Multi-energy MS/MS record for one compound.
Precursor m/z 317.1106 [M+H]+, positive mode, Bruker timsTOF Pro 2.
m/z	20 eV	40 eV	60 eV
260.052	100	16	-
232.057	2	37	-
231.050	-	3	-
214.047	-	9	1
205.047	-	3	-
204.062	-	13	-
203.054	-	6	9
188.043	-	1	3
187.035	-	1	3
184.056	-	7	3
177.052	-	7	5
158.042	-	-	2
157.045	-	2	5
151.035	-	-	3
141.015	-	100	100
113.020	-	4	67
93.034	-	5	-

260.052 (C14H8F2NO2+) is most intense at low collision energy but is overtaken by 141.015 (C7H3F2O+) at high collision energy.
{"fragments": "260.052 C14H8F2NO2+, 232.057 C13H8F2NO+, 204.062 C12H8F2N+, 141.015 C7H3F2O+, 113.020 C6H3F2+", "formula": "C17H14F2N2O2", "smiles": "O=C(Nc1cccc(C(=O)NC2CC2)c1)c1cc(F)cc(F)c1", "name": "N-[3-(cyclopropylcarbamoyl)phenyl]-3,5-difluorobenzamide"}
